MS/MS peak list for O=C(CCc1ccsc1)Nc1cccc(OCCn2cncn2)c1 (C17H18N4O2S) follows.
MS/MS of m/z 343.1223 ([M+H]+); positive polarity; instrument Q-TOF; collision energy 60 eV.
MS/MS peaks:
strong (>30%): 97.0110 [C5H5S+]
medium (5-30%): 70.0404 [C2H4N3+] 77.0389 [C6H5+] 91.0545 [C7H7+] 92.0508 [C6H6N+] 93.0578 [C6H7N+] 96.0559 [C4H6N3+] 108.0814 [C7H10N+] 109.0528 111.0266 [C6H7S+] 117.0575 [C8H7N+] 118.0654 [C8H8N+] 119.0496 [C8H7O+] 136.0761 [C8H10NO+]
weak (<5%): 99.0069
